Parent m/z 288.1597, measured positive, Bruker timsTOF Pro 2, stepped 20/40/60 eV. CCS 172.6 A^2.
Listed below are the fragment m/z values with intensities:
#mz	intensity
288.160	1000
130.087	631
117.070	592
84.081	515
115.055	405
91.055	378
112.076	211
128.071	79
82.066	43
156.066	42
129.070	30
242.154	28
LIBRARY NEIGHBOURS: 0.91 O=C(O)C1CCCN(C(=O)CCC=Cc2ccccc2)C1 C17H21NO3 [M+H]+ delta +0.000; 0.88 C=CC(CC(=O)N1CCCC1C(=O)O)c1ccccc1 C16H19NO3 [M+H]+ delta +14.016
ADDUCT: [M+H]+
FORMULA: C17H21NO3
FRAGMENTS: 130.087 C6H12NO2+; 128.071 C6H10NO2+; 117.070 C9H9+; 115.055 C9H7+; 112.076 C6H10NO+; 91.055 C7H7+; 84.081 C5H10N+; 82.066 C5H8N+
SMILES: N1(C(=O)CCC=Cc2ccccc2)CCC(C)(C(=O)O)C1
